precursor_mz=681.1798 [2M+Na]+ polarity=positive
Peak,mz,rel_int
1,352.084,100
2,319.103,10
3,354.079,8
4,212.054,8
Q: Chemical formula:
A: C15H15N5O2S
Q: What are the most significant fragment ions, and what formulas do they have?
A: 352.084 C15H15N5NaO2S+
Q: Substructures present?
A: ester; methoxy; thioether; pyridine; imidazole; pyrimidine
Q: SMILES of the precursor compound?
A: COC(=O)c1cccn2cc(CSc3nc(C)cc(N)n3)nc12
Q: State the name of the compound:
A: methyl 2-{[(4-amino-6-methylpyrimidin-2-yl)sulfanyl]methyl}imidazo[1,2-a]pyridine-8-carboxylate
Q: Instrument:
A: Bruker timsTOF Pro 2
Q: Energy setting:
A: 60 eV
Q: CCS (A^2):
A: 237.4
